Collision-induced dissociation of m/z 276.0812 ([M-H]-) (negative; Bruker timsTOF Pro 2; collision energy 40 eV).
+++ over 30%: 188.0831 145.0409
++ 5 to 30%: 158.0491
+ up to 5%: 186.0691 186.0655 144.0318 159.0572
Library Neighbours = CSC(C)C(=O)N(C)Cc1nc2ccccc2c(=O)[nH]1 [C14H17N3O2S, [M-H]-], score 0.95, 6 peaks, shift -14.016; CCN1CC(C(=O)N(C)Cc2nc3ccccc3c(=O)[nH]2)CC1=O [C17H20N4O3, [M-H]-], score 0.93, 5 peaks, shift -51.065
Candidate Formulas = C13H15N3O2S (-0.1 ppm), C11H9F2N7 (-1.0 ppm), C13H12F5N (-1.9 ppm); 31 CHNOPSFCl formulas within 10 ppm
Formula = C13H15N3O2S
Smiles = CSCC(=O)N(C)Cc1nc2ccccc2c(=O)[nH]1
